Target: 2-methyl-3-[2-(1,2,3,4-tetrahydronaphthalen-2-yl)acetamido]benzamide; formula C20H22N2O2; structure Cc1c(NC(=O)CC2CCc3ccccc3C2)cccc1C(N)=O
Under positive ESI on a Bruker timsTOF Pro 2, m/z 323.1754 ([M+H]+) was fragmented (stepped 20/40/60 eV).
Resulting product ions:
strong (>30%): 306.150 129.070
medium (5-30%): 323.176 108.081 128.063 134.061 91.055 93.058
Collision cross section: 179.1
